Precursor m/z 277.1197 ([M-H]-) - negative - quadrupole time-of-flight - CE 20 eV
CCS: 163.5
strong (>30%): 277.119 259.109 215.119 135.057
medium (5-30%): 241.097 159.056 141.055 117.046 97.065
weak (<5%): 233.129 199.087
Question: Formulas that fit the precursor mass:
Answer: C14H18N2O4 (+1.1 ppm), C12H23O5P (-4.8 ppm), C13H23ClO4 (-5.4 ppm), C12H23FN2S2 (-6.1 ppm), C14H21ClF2O (+7.5 ppm); 19 CHNOPSFCl formulas within 10 ppm
Question: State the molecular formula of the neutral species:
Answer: C14H18N2O4
Question: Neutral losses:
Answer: H2O (water) to 259.109
Question: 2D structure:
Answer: C(=O)(CC(C)(C)CC(=O)O)Nc1ccccc1C(N)=O
